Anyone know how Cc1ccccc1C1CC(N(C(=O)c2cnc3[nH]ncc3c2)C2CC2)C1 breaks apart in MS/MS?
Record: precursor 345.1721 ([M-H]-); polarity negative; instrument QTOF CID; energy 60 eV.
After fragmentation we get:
117.033:1000 <C8H5O->
185.047:216 <C9H5N4O->
184.039:110 <C9H4N4O->
131.048:92
199.063:63 <C10H7N4O->
172.052:53 <C9H6N3O->
143.036:44 <C7H3N4->
156.043:38
158.072:35
227.092:32 <C12H11N4O->
144.057:26
173.048:22 <C8H5N4O->
88.020:22
156.057:21
158.036:21 <C8H4N3O->
